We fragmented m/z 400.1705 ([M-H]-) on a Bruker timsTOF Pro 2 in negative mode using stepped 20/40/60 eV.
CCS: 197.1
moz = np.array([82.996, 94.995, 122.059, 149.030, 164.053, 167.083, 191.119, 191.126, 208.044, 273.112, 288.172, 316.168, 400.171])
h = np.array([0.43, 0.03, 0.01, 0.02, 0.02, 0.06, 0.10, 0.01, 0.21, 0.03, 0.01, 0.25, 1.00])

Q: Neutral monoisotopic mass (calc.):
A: 401.1773
Q: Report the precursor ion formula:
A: C21H26N3O3S-
Q: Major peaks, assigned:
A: 316.168 C17H22N3O3-; 273.112 C14H15N3O3-; 208.044 C10H10NO2S-; 191.119 C11H15N2O-; 167.083 C8H11N2O2-; 82.996 C4H3S-
Q: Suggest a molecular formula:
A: C21H27N3O3S
Q: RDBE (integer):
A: 10
Q: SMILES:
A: COc1cccc(N2CCN(C(=O)C(NC(=O)c3cccs3)C(C)C)CC2)c1
